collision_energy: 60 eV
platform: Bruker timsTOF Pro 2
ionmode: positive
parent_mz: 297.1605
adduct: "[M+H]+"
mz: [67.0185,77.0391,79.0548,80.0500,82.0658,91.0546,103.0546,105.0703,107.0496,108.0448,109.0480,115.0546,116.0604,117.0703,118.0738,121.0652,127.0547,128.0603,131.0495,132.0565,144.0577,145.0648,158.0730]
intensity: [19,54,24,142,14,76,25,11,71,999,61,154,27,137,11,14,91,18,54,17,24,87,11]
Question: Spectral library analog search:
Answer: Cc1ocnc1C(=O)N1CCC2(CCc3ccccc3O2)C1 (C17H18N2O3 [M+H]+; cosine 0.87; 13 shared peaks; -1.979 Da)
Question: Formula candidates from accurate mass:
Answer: C13H23F3N2S (-0.6 ppm), C18H20N2O2 (+2.5 ppm), C16H25O3P (-3.1 ppm); 24 CHNOPSFCl formulas within 10 ppm
Question: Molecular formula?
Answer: C18H20N2O2
Question: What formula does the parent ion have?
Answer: C18H21N2O2+
Question: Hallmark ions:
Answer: 91.0546 = benzyl/tropylium, 77.0391 = phenyl
Question: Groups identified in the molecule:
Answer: amide; benzene ring; pyrrolidine
Question: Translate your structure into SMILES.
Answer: Cc1[nH]ccc1C(=O)N1CCC2(CCc3ccccc3O2)C1
